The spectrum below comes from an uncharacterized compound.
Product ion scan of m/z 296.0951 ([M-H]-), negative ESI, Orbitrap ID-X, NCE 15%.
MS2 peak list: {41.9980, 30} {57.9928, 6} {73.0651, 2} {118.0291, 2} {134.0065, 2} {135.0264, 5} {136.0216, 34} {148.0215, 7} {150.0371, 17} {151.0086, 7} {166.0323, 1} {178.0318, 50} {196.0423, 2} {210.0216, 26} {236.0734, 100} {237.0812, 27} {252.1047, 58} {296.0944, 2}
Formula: C14H19NO4S. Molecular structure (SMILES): CSc1ccc(C(NC(=O)OC(C)(C)C)C(=O)O)cc1.
